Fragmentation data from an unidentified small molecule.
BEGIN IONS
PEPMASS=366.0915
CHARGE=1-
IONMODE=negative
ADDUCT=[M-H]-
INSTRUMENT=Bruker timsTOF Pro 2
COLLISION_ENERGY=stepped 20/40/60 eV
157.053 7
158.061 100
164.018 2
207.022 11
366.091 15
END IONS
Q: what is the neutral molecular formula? C19H17N3O3S
Functional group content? amide, lactam, benzene ring, thiophene
Elucidated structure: Cc1oc(-c2cccs2)nc1C(=O)NC(C)c1ccc2c(c1)CC(=O)N2
Identify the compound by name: 5-methyl-N-[1-(2-oxo-2,3-dihydro-1H-indol-5-yl)ethyl]-2-(thiophen-2-yl)-1,3-oxazole-4-carboxamide
